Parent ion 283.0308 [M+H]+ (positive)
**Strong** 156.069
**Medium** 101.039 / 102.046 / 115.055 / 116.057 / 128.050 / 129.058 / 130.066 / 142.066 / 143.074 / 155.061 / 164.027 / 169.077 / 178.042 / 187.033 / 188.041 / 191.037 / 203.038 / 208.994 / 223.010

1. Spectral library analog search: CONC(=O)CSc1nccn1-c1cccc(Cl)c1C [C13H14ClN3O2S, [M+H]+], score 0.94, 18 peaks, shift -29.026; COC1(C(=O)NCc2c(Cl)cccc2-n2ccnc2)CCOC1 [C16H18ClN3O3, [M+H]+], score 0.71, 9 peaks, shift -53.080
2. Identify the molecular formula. C12H11ClN2O2S
3. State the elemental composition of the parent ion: C12H12ClN2O2S+
4. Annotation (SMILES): Cc1c(Cl)cccc1-n1ccnc1SCC(=O)O
5. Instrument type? Bruker timsTOF Pro 2
6. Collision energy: 60 eV
7. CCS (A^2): 158.6
